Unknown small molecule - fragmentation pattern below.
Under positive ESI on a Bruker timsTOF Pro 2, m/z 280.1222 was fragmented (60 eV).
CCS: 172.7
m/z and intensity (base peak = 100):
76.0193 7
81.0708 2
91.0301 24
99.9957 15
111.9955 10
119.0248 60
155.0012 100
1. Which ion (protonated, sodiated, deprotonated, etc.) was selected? [M+H]+
2. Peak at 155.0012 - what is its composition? C6H4ClN2O+
3. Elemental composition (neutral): C14H18ClN3O
4. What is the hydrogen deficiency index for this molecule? 7
5. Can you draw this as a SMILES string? O=C(Nc1cncc(Cl)c1)N1CCC2(CCCC2)C1
6. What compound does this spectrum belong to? N-(5-chloropyridin-3-yl)-2-azaspiro[4.4]nonane-2-carboxamide
